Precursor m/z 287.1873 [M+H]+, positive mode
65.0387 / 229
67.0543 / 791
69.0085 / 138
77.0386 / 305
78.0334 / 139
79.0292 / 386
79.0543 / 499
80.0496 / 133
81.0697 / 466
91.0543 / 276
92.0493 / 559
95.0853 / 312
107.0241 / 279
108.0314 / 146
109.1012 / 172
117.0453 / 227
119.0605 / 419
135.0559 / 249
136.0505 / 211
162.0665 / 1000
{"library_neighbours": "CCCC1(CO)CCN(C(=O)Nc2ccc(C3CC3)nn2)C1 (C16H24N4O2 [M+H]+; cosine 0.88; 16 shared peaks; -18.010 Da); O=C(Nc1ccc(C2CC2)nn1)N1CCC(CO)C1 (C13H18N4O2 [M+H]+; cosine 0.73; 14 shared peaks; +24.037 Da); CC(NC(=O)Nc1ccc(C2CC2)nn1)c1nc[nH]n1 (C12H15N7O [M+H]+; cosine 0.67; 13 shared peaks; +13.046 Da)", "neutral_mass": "286.1794", "formula": "C16H22N4O", "fragments": "162.0665 C8H8N3O+; 119.0605 C7H7N2+; 95.0853 C7H11+; 92.0493 C6H6N+; 81.0697 C6H9+; 79.0543 C6H7+; 79.0292 C4H3N2+; 67.0543 C5H7+", "name": "N-(6-cyclopropylpyridazin-3-yl)-2-azaspiro[3.5]nonane-2-carboxamide", "smiles": "O=C(Nc1ccc(C2CC2)nn1)N1CC2(CCCCC2)C1", "instrument": "Bruker timsTOF Pro 2", "collision_energy": "60 eV", "ccs": "176.0"}
